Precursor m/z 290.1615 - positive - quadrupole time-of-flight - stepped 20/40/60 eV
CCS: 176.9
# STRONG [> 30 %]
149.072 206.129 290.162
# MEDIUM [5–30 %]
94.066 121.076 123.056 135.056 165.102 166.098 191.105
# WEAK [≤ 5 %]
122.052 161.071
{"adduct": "[M+H]+", "formula": "C14H19N5O2", "smiles": "Cc1nc(C(C)(C)NC(=O)c2ccc(N(C)C)nc2)no1"}
